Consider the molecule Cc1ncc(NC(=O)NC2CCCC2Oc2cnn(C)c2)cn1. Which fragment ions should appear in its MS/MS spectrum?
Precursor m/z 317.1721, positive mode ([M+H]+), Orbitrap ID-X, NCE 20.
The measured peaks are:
84.0807/100
99.0552/21
110.0713/56
136.0506/49
182.1290/73
208.1083/27
276.1461/15
317.1724/44
